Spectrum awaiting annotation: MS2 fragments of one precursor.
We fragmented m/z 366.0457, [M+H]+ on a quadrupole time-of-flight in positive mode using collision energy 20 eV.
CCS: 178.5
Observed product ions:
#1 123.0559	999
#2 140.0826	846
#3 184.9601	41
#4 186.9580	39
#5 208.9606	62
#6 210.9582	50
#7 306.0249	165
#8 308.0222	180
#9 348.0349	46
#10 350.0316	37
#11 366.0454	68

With [M+H]+ as the ion type, we get M = 366.0457 - 1.0073 = 365.0384.
The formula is C15H16BrN3O3 (+2.5 ppm, RDBE 9).
Assigned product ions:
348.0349 C15H15BrN3O2+, loss of water (H2O)
306.0249 C13H13BrN3O+, loss of acetic acid (C2H4O2)
208.9606 C9H6BrO+, loss of C6H11N3O2
140.0826 C6H10N3O+, loss of C9H7BrO2
123.0559 C6H7N2O+, loss of C9H10BrNO2
With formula C15H16BrN3O3, the structure that explains the spectrum is N(C(=O)c1cc(C)n(C)n1)C(CC(=O)O)c1cccc(Br)c1.
